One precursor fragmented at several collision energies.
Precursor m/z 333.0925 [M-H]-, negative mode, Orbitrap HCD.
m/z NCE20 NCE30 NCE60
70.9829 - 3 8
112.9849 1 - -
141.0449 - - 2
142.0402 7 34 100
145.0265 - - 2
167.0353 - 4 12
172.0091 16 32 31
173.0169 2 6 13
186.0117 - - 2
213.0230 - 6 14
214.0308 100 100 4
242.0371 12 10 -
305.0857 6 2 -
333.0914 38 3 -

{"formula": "C17H14N6S", "smiles": "c1ccc(CNc2nc(-c3cccc(-n4cnnn4)c3)cs2)cc1"}
